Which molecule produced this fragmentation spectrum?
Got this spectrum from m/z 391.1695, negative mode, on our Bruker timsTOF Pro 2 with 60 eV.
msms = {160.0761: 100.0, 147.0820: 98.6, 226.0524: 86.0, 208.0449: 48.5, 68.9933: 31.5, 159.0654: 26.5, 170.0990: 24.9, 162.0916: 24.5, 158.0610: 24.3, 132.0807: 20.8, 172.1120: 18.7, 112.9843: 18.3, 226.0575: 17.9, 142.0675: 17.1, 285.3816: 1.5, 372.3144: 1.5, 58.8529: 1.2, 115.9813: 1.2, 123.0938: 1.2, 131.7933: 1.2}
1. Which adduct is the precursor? [M-H]-
2. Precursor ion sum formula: C20H27N2O4S-
3. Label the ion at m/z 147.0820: C10H11O-
4. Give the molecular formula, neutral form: C20H28N2O4S
5. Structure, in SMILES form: CC1(C)Cc2cccc(S(=O)(=O)NC3(C(=O)NCC4CC4)CCCC3)c2O1
